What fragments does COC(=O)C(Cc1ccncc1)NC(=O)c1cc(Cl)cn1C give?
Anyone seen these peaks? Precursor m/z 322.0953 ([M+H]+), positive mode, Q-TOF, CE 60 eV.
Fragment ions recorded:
77.039	23	C6H5+
78.034	33	C5H4N+
79.042	29	C5H5N+
104.050	999	C7H6N+
106.065	89	C7H8N+
120.045	57	C7H6NO+
121.052	43
136.076	37	C8H10NO+
142.006	24	C6H5ClNO+
164.071	179	C9H10NO2+
